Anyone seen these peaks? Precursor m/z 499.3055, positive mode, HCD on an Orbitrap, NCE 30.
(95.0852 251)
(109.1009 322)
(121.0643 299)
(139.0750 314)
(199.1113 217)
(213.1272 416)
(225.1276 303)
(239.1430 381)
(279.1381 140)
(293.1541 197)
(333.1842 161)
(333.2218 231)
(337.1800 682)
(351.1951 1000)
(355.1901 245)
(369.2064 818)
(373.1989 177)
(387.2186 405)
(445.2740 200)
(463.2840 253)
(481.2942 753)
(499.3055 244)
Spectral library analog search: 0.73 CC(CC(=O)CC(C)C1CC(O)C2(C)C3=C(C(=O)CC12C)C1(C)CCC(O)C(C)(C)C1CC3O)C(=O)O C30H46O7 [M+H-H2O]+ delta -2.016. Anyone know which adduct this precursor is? [M+H-H2O]+. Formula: C30H44O7. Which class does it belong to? Lipids and lipid-like molecules / Prenol lipids. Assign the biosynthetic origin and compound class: Terpenoids; Triterpenoids; Lanostane, Tirucallane and Euphane triterpenoids. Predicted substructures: carboxylic acid, ketone, alcohol, steroid-type tetracycle. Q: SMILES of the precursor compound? CC(CC(=O)CC(C)C1CC(=O)C2(C)C3=C(C(=O)CC12C)C1(C)CCC(O)C(C)(C)C1CC3O)C(=O)O. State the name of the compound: Ganoderic acid B.
